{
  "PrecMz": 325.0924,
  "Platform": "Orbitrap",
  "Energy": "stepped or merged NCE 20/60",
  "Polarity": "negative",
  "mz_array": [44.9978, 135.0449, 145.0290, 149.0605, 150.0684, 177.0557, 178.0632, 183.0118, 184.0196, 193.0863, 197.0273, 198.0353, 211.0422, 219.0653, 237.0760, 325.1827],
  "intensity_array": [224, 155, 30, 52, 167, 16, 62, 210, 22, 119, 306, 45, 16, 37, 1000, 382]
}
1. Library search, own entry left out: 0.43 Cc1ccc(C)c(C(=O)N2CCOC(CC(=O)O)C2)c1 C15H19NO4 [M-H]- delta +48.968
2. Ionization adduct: [M-H]-
3. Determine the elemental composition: C15H18O8
4. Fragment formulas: 237.0760 C12H13O5-; 150.0684 C9H10O2-; 44.9978 CHO2-
5. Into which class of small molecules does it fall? Phenylpropanoids and polyketides > Phenylpropanoic acids
6. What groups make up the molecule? carboxylic acid, lactone, phenol, alcohol, methoxy, benzene ring
7. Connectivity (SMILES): COc1cc(O)c(CCC(=O)O)cc1C1OC(=O)C(C)(O)C1O
8. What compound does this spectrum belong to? Secodihydro-hydramicromelin B
